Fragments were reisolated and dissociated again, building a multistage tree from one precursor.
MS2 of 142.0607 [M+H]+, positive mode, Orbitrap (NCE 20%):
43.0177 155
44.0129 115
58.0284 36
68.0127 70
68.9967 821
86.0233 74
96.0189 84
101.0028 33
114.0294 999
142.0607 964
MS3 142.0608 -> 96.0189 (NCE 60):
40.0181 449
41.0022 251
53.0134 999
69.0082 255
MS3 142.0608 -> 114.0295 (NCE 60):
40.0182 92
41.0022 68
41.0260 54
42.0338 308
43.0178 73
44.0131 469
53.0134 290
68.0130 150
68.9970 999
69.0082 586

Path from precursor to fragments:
C5H8N3O2+ -(C2H6O)-> C3H2N3O+
C5H8N3O2+ -(C2H4)-> C3H4N3O2+
Formula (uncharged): C5H7N3O2. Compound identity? 1-ETHYL-1H-1,2,3-TRIAZOLE-5-CARBOXYLIC ACID. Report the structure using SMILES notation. CCn1nncc1C(=O)O.
